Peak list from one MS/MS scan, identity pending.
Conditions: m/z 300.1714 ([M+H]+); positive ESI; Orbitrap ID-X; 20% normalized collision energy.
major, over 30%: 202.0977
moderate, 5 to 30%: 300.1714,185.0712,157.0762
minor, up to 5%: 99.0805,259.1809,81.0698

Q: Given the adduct [M+H]+, what is the neutral mass? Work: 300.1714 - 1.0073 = 299.1641 Da.
Got 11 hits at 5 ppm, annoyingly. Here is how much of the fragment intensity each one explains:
C9H23ClFN7O +1.5 ppm, 93%
C8H23FN7O2P +2.1 ppm, 98%
C17H21N3O2 +2.5 ppm, 98%
C9H25N5O4S +4.7 ppm, 97%
Fragment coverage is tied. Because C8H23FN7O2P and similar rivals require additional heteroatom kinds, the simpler C17H21N3O2 is chosen (+2.5 ppm; RDBE 9).
Fragment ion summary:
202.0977 C11H12N3O+, loss of C6H10O
185.0712 C11H9N2O+, loss of C6H13NO
157.0762 C10H9N2+, loss of C7H13NO2
99.0805 C6H11O+, loss of C11H11N3O
Candidate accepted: CC1(NC(=O)Cc2cnn(-c3ccccc3)c2)CCOCC1, C17H21N3O2.
